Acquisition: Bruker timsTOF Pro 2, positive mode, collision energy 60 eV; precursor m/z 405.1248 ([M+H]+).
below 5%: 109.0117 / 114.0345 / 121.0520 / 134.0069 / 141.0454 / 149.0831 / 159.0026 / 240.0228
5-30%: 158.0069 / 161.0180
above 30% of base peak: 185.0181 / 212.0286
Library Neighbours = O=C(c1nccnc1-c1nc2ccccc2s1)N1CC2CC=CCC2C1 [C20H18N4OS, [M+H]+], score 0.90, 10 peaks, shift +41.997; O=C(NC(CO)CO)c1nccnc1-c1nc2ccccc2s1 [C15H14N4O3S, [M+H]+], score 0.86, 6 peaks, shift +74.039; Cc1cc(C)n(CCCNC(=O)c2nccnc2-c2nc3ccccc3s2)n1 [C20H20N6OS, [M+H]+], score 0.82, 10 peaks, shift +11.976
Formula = C19H16N8OS
Fragments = 240.0228 C12H6N3OS+; 212.0286 C11H6N3S+; 149.0831 C7H9N4+; 134.0069 C7H4NS+; 121.0520 C5H5N4+
Smiles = N#Cc1c(CCCNC(=O)c2nccnc2-c2nc3ccccc3s2)n[nH]c1N
Name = N-[3-(5-amino-4-cyano-1H-pyrazol-3-yl)propyl]-3-(1,3-benzothiazol-2-yl)pyrazine-2-carboxamide
